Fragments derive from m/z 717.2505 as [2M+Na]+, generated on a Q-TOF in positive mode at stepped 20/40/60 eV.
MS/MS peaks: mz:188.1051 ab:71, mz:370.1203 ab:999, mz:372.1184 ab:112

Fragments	188.1051 C10H15NNaO+
Formula	C17H21N3O3S
Groups	urea; furan; thiazole
Smiles	O=C(Nc1nc2c(s1)COCC2)N1CCCCCC1c1ccco1
